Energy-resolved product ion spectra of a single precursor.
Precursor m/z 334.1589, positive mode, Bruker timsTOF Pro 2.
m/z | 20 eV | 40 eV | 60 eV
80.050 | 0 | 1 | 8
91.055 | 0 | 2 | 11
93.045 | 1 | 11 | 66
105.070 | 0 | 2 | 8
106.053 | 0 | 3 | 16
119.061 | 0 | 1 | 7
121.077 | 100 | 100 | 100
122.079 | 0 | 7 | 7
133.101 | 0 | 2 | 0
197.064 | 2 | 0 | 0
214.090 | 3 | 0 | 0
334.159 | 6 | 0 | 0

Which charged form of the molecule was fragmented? [M+H]+. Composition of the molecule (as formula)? C17H23N3O2S. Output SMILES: CCC(C)c1ccc(S(=O)(=O)NC(C)c2nccnc2C)cc1.
